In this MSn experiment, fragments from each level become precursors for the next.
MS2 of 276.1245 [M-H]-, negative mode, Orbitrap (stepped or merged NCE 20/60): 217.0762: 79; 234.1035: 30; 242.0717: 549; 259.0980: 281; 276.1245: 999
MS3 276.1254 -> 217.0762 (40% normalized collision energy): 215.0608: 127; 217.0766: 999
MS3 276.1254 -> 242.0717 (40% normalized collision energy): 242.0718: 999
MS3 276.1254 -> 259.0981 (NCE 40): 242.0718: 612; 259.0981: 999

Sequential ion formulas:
C16H14N5- -(CH5N3)-> C15H9N2-
C16H14N5- -(H6N2)-> C16H8N3-
C16H14N5- -(H3N)-> C16H11N4-
1. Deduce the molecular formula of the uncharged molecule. C16H15N5
2. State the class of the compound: Indoles
3. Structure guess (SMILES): N=C(N)c1ccc(-c2cc3ccc(C(=N)N)cc3[nH]2)cc1
4. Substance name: dapi
